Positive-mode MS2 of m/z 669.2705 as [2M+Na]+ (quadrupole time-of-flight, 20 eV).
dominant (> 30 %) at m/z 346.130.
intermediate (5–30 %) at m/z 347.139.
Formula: C16H22ClN3O2
